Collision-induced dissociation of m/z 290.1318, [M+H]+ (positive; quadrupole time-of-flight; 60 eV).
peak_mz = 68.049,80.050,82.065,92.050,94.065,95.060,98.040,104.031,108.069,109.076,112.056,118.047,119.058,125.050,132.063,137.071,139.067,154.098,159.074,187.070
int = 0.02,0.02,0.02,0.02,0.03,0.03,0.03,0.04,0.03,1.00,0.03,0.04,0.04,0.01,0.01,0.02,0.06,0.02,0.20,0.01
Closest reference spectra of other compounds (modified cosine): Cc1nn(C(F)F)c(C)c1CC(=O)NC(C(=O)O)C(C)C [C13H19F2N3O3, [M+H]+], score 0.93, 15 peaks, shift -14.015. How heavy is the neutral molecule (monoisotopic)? 289.1238. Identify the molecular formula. C12H17F2N3O3. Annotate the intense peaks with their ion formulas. 159.074 C7H9F2N2+, 139.067 C7H8FN2+, 109.076 C6H9N2+. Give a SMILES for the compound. Cc1nn(C(F)F)c(C)c1CC(=O)NC(C)(C)C(=O)O.
